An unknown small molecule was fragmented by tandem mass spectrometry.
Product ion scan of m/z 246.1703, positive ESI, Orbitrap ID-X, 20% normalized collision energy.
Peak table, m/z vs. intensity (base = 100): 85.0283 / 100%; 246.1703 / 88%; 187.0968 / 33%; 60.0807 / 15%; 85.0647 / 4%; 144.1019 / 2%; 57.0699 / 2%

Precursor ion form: [M]+. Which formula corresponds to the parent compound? C12H24NO4+. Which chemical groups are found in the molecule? carboxylic acid; ester; quaternary ammonium. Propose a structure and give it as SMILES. CC(C)CC(=O)OC(CC(=O)O)C[N+](C)(C)C. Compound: isovaleryl-l-carnitine. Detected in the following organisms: Panax ginseng.
